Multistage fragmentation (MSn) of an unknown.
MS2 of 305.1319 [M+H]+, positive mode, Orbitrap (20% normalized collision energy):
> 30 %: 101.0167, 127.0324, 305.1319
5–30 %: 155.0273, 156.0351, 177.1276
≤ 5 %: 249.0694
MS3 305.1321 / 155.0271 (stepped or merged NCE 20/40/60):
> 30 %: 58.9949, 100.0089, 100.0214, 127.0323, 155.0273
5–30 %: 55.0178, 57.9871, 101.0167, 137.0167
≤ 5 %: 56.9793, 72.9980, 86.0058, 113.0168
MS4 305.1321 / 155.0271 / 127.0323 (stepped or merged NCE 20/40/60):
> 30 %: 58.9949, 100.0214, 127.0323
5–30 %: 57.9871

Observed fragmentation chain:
C16H21N2O2S+, minus C10H14O gives C6H7N2OS+, minus CO gives C5H7N2S+
1. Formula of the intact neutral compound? C16H20N2O2S
2. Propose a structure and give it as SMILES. CC(Oc1ccc(C(C)(C)C)cc1)C(=O)Nc1nccs1
3. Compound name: 2-(4-tert-butylphenoxy)-N-(1,3-thiazol-2-yl)propanamide
